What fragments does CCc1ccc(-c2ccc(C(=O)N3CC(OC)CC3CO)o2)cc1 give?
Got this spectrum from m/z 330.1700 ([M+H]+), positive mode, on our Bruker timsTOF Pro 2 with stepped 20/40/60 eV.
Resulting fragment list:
      m/z (Th)    intensity %
-----------------------------
       82.0650              5
      114.0916             17
      115.0545              2
      127.0543              3
      128.0499              7
      128.0623             26
      143.0860            100
      158.0818              4
      199.0757             77
      312.1595              9
      330.1704             40
